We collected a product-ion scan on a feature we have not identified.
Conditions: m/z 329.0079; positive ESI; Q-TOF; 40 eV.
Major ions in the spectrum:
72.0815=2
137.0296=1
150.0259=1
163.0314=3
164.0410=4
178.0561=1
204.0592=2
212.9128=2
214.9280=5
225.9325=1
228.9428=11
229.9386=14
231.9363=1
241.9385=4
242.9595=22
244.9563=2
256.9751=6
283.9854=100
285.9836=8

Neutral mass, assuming [M+H]+: 329.0079 - 1.0073 = 328.0006 Da.
Elemental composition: C11H13BrN4OS, +3.9 ppm, RDBE 7.
Interpreting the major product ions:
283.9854 C10H11BrN3S+, loss of formamide (or NH3 + CO) (CH3NO)
241.9385 C7H5BrN3S+, loss of C4H9NO
229.9386 C6H5BrN3S+, loss of C5H9NO
214.9280 C6H4BrN2S+, loss of C5H10N2O
So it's CC(C)C(Nc1ncnc2cc(Br)sc12)C(N)=O, which fits C11H13BrN4OS.
